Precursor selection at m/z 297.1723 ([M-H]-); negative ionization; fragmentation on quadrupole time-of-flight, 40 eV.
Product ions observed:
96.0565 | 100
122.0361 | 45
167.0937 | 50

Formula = C17H22N4O
Fragments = 167.0937 C7H11N4O-; 122.0361 C5H4N3O-; 96.0565 C4H6N3-
Smiles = CNCC(=O)Nc1c(C)cnn1C1CCCc2ccccc21
